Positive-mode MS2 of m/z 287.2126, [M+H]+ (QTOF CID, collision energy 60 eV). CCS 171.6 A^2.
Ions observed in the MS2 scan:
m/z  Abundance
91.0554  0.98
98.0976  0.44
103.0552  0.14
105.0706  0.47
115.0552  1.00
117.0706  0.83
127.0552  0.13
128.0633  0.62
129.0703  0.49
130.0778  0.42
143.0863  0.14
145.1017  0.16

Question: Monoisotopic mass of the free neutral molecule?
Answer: 286.2045
Question: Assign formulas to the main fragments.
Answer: 117.0706 C9H9+, 115.0552 C9H7+, 91.0554 C7H7+
Question: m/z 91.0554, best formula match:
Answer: C7H7+
Question: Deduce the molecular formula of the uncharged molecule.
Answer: C18H26N2O
Question: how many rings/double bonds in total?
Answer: 7
Question: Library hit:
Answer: N-{1-[(1,2,3,4-tetrahydronaphthalen-2-yl)methyl]piperidin-4-yl}acetamide
Question: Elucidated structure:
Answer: CC(=O)NC1CCN(CC2CCc3ccccc3C2)CC1
